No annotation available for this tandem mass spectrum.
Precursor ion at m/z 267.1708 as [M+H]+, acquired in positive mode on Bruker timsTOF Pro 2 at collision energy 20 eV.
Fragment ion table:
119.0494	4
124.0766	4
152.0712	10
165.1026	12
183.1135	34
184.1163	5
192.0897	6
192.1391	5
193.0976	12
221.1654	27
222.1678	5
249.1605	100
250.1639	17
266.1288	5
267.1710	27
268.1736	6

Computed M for [M+H]+: 267.1708 - 1.0073 = 266.1635
Considering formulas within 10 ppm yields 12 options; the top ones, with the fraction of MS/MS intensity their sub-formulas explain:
C7H22N8OS -0.8 ppm, 54%
C14H22N2O3 +1.8 ppm, 84%
C8H23N6O2P +5.7 ppm, 29%
C7H19FN8O2 +7.6 ppm, 33%
m/z 221.1654 unexplained by C7H22N8OS; explained by C14H22N2O3 as C13H21N2O+.
Note: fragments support C14H22N2O3 best. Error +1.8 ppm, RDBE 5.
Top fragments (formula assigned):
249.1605 C14H21N2O2+, loss of water (H2O)
221.1654 C13H21N2O+, loss of CH2O2
193.0976 C10H13N2O2+, loss of C4H10O
192.0897 C10H12N2O2+, loss of C4H11O
183.1135 C9H15N2O2+, loss of C5H8O
165.1026 C9H13N2O+, loss of C5H10O2
152.0712 C8H10NO2+, loss of C6H13NO
Fragment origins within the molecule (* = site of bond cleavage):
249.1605 *C1CCCC1N(C)C(=O)c1cc(C(C)(C)C)on1
192.0897 *c1cc(C(=O)N(C)C2CCCC2*)no1
183.1135 *N(C)C(=O)c1cc(C(C)(C)C)on1
152.0712 *C(=O)c1cc(C(C)(C)C)on1
Note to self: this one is CN(C(=O)c1cc(C(C)(C)C)on1)C1CCCC1O, C14H22N2O3.
